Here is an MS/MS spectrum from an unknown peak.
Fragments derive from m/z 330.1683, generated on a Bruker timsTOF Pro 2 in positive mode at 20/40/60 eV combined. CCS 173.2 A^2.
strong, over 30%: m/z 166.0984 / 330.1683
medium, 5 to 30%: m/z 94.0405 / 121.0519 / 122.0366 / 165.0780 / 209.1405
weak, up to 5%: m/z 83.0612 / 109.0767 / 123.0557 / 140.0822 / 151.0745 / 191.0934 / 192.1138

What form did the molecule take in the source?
[M+H]+
Neutral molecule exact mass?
329.1600
Precursor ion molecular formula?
C15H20N7O2+
What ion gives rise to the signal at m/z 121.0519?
C5H5N4+
Interpret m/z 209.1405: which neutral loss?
C5H3N3O
What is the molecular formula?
C15H19N7O2
Does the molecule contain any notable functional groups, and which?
amide; methoxy; aniline nitrogen; piperazine; pyrimidine
2D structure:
COc1cc(C)nc(N2CCN(C(=O)c3nccnc3N)CC2)n1
What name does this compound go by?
3-[4-(4-methoxy-6-methylpyrimidin-2-yl)piperazine-1-carbonyl]pyrazin-2-amine
